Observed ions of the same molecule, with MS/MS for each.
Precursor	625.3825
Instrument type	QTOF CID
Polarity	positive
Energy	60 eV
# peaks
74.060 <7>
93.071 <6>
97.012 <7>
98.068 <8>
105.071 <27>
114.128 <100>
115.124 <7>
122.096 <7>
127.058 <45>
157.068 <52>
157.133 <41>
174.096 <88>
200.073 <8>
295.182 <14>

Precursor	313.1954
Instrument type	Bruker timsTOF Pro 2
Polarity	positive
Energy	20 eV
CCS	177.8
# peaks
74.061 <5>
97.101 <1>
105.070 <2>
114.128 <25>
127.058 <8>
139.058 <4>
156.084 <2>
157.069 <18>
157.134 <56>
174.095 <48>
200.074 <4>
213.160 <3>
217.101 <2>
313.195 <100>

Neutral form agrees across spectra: 312.1876 from 625.3825 as [2M+H]+; 312.1881 from 313.1954 as [M+H]+.
Question: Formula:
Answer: C16H28N2O2S
Question: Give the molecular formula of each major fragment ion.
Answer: from the [M+H]+ precursor, 174.095 C8H16NOS+, 157.134 C8H17N2O+, 157.069 C8H13OS+, 127.058 C7H11S+, 114.128 C7H16N+
Question: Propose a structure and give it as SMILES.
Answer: CCCC1(CNC(=O)NC2CCOC3(CCSC3)C2)CC1
